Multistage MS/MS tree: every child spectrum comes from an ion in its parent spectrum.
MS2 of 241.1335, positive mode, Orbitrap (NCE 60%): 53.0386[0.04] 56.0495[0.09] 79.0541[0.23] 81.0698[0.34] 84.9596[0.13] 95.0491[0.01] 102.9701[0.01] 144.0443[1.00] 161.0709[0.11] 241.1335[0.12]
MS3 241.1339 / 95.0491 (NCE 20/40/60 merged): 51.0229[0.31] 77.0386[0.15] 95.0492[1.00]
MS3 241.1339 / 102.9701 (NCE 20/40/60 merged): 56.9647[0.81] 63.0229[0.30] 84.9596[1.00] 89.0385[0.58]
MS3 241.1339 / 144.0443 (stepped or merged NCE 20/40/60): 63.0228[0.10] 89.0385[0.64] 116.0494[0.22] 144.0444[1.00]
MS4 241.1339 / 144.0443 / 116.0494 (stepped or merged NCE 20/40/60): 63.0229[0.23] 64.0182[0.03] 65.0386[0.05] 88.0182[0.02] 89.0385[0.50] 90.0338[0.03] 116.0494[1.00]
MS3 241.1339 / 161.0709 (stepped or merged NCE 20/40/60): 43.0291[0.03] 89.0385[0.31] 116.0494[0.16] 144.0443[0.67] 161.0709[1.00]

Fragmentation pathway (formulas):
C15H17N2O+, minus C9H10N2 gives C6H7O+
C15H17N2O+, minus C6H11N gives C9H6NO+, minus CO gives C8H6N+
1. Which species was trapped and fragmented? [M+H-H2O]+
2. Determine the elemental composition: C15H18N2O2
3. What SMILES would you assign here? NCC1CCCC1NC(=O)c1cc2ccccc2o1
